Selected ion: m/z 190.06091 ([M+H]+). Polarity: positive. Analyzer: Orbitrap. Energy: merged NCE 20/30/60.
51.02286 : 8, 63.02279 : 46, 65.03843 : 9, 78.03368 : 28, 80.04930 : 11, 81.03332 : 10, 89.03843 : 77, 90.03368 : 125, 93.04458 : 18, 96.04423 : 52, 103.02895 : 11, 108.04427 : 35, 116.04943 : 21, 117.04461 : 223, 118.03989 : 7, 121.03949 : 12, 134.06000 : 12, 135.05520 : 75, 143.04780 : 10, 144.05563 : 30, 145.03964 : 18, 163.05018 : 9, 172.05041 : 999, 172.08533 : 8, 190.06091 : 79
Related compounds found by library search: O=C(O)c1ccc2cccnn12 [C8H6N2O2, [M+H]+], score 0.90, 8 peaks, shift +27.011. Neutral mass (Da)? 189.0538. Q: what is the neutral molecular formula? C9H7N3O2. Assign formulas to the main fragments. 172.05041 C9H6N3O+, 108.04427 C6H6NO+, 96.04423 C5H6NO+, 90.03368 C6H4N+, 63.02279 C5H3+. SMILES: O=C(O)c1cccnc1-n1cccn1. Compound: 2-(1H-pyrazol-1-yl)pyridine-3-carboxylic acid.
